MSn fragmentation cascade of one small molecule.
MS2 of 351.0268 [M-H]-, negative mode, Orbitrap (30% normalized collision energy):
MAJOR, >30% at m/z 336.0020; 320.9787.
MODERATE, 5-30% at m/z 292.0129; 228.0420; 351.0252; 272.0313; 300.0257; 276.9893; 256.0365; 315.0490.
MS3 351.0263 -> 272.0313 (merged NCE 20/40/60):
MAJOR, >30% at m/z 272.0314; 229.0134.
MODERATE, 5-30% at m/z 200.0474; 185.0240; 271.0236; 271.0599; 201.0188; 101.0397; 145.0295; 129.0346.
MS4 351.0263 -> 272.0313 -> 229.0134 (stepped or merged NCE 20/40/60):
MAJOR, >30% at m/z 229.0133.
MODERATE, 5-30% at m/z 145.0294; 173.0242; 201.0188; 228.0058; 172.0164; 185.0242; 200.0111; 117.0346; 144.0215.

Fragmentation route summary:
C16H12ClO7- -(C2H4ClO)-> C14H8O6- -(C2H3O)-> C12H5O5-
Question: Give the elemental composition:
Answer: C16H13ClO7
Question: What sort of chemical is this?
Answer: Phenylpropanoids and polyketides > Isocoumarins and derivatives
Question: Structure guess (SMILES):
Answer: COC1=C(Cl)C(C)(O)c2c(oc(=O)c3c(O)cc(OC)cc23)C1=O
Question: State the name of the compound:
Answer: (1R)-2-chloro-1,7-dihydroxy-3,9-dimethoxy-1-methylbenzo[c]chromene-4,6-dione
